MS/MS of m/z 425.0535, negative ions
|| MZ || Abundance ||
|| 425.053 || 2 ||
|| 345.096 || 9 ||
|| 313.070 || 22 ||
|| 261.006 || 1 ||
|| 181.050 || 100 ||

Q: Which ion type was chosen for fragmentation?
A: [M-H]-
Q: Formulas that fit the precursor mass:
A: C11H14F3N8O3PS (+2.0 ppm), C18H18O10S (-3.0 ppm), C13H20F5N2O2PS2 (-3.8 ppm), C21H19N2O2PS2 (-4.2 ppm); 165 CHNOPSFCl formulas within 5 ppm
Q: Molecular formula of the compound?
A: C18H18O10S
Q: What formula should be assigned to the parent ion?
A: C18H17O10S-
Q: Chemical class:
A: Benzophenones
Q: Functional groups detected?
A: ester, ketone, phenol, methoxy, sulfate ester, benzene ring
Q: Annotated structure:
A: c1c(C)cc(OC)c(C(=O)c2c(OC)cc(OS(=O)(=O)O)cc2C(=O)OC)c1O
Q: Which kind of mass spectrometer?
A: Orbitrap ID-X
Q: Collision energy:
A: 30% (normalized)
